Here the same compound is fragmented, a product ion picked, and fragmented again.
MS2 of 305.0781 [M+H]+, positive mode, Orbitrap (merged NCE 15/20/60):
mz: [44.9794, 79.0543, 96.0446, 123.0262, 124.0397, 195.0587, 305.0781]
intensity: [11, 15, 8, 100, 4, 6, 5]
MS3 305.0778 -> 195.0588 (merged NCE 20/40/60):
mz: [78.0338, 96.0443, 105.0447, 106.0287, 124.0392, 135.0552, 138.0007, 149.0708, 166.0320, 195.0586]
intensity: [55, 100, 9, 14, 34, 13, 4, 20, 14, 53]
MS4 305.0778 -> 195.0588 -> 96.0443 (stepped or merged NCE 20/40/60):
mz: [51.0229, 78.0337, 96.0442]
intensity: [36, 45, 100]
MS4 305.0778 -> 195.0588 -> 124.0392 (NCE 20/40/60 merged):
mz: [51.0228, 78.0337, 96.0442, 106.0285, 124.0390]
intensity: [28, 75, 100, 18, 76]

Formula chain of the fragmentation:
C15H17N2OS2+ -(C6H6S)-> C9H11N2OS+ -(C4H5NS)-> C5H6NO+
What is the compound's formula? C15H16N2OS2. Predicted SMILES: O=C(c1ccccn1)N1CCSC(c2cccs2)CC1.
